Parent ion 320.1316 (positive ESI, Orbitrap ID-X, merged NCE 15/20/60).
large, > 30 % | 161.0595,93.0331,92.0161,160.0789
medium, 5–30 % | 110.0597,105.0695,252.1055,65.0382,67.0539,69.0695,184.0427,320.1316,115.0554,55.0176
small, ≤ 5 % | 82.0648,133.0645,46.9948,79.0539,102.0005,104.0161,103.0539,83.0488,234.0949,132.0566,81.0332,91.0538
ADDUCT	[M+H]+
CANDIDATE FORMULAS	C17H21NO3S (+0.3 ppm), C12H22ClN5OS (+3.0 ppm), C12H16F3N5O2 (-4.0 ppm), C12H21F4NO2S (+4.4 ppm), C8H22ClN5O6 (-4.8 ppm); 21 CHNOPSFCl formulas within 5 ppm
FORMULA	C17H21NO3S
FRAGMENTS	252.1055 C13H18NO2S+; 161.0595 C10H9O2+; 160.0789 C7H14NOS+; 110.0597 C6H8NO+; 105.0695 C8H9+; 93.0331 C6H5O+; 92.0161 C2H6NOS+; 65.0382 C5H5+
RDBE	8
GROUPS	amide; thioether; furan
SMILES	O=C(CSC1CCCC1)NCC(c1ccco1)c1ccco1
